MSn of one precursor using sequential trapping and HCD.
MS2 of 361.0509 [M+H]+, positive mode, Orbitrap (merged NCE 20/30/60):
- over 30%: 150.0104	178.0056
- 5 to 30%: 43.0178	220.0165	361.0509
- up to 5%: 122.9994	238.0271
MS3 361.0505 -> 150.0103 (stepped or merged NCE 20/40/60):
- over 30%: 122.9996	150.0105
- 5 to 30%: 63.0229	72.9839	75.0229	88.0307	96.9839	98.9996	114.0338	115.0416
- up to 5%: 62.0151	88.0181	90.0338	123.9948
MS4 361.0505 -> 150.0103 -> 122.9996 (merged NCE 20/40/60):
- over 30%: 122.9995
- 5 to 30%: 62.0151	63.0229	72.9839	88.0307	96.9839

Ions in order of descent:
C18H15Cl2N2O2+ -(C10H10ClNO2)-> C8H5ClN+ -(CHN)-> C7H4Cl+
FORMULA: C18H14Cl2N2O2
NAME: TGR5 Receptor Agonist
SMILES: CN(C(=O)c1c(-c2ccccc2Cl)noc1C)c1ccc(Cl)cc1
